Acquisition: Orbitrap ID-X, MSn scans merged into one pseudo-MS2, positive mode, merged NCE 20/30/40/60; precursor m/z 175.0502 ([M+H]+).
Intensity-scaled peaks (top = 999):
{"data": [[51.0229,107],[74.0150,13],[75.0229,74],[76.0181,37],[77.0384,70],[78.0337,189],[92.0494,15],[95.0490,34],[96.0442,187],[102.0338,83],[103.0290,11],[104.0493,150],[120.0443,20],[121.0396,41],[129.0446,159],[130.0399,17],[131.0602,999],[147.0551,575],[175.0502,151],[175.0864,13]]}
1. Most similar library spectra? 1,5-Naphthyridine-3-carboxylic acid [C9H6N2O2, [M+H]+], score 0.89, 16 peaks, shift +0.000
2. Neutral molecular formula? C9H6N2O2
3. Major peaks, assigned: 147.0551 C8H7N2O+; 131.0602 C8H7N2+; 129.0446 C8H5N2+
4. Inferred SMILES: O=C(O)c1ccc2cnccc2n1
